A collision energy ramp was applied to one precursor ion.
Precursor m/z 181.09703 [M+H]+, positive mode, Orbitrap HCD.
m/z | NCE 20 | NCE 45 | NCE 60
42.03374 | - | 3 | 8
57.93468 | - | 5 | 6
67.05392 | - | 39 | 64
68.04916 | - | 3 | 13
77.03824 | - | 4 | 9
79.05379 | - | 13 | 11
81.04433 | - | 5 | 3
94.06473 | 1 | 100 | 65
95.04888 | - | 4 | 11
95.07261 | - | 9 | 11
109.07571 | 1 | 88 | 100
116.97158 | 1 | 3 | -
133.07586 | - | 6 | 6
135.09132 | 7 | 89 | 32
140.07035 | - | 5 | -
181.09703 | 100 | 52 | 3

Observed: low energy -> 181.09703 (C9H13N2O2+) base peak; high energy -> 109.07571 (C6H9N2+) base peak.
FORMULA: C9H12N2O2
SMILES: Cc1nc2c([nH]1)CC(C(=O)O)CC2
